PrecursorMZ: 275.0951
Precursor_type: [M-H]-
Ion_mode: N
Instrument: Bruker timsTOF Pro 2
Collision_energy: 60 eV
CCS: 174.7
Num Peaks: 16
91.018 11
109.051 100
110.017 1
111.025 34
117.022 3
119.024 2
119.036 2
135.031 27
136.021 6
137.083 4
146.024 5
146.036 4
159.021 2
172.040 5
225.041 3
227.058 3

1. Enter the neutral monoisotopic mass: 276.1023
2. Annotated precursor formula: C13H12FN4O2-
3. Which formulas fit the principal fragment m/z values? 225.041 C11H5N4O2-, 146.036 C7H4N3O-, 137.083 C6H9N4-, 136.021 C7H3FNO-, 135.031 C5H3N4O-, 111.025 C6H4FO-, 109.051 C4H5N4-, 91.018 C6H3O-
4. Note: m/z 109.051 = C4H5N4-
5. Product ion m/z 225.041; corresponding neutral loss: C2H7F
6. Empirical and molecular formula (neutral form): C13H13FN4O2
7. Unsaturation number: 9
8. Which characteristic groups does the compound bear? amide; phenol; benzene ring; aryl fluoride
9. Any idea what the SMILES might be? O=C(Nc1n[nH]c(C2CCC2)n1)c1ccc(O)cc1F
